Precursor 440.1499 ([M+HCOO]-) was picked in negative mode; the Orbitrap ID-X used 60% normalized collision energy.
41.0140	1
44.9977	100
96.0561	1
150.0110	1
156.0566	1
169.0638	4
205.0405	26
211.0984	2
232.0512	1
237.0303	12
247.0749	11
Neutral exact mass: 395.1513
Molecular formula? C21H22ClN5O
Write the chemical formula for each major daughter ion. 247.0749 C12H12ClN4-
Annotation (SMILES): CC(NC(=O)N1CCn2c(Cc3ccccc3Cl)nnc2C1)c1ccccc1
